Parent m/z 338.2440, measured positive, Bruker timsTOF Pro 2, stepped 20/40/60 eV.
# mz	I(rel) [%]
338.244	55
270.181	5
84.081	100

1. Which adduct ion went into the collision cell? [M+H]+
2. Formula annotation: C18H31N3O3
3. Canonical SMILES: CN(C(=O)CN1CCCC1)C1CCN(C(=O)COC2CCCC2)C1
